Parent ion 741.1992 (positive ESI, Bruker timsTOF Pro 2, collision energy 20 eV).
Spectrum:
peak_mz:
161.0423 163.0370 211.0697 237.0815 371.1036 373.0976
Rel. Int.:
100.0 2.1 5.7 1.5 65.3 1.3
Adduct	[2M+H]+
Formula	C17H17F3N2O2S
Fragments	371.1036 C17H18F3N2O2S+
Smiles	CC(NC(=O)C1CCC(C(F)(F)F)NC1=O)c1cc2ccccc2s1
